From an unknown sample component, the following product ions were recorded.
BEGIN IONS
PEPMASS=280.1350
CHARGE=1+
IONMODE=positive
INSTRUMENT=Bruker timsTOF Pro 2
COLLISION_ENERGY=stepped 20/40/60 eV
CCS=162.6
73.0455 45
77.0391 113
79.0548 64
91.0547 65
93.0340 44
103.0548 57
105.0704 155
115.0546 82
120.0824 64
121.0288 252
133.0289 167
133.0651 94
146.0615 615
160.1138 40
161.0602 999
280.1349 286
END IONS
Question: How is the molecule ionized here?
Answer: [M+H]+
Question: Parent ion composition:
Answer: C15H19FNO3+
Question: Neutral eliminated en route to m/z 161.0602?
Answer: C5H10FNO
Question: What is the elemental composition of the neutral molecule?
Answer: C15H18FNO3
Question: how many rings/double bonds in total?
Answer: 7
Question: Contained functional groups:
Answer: amide, alcohol, benzene ring, pyrrolidine
Question: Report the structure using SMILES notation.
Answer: C=CCOc1ccccc1C(=O)N1CCC(F)(CO)C1
